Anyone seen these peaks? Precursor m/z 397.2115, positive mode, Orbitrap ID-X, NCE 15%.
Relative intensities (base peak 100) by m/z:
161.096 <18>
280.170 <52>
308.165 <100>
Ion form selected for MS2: [M+H]+
Which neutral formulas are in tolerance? C24H29FN2S (+1.7 ppm), C23H28N2O4 (-1.7 ppm), C14H27F3N8S (+2.7 ppm), C22H31F2O2P (+3.2 ppm); 36 CHNOPSFCl formulas within 5 ppm
Based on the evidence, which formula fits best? C23H28N2O4
Give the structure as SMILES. COC(=O)CNC(=O)C(Cc1ccccc1)NC(=O)c1ccc(C(C)(C)C)cc1
